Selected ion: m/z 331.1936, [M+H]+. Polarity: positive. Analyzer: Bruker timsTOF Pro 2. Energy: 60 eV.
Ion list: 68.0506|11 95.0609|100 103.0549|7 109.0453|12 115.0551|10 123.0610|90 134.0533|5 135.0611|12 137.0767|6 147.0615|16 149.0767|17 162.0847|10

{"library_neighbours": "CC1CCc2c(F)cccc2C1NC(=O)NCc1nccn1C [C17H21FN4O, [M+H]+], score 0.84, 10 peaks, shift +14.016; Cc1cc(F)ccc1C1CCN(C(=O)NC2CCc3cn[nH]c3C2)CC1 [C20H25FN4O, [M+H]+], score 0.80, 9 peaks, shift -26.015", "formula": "C18H23FN4O", "diagnostic_ions": "109.0453 = fluorobenzyl", "smiles": "c1cc(F)cc(C)c1C1CCN(C(=O)NC(C)c2cn[nH]c2)CC1", "name": "4-(4-fluoro-2-methylphenyl)-N-[1-(1H-pyrazol-4-yl)ethyl]piperidine-1-carboxamide"}
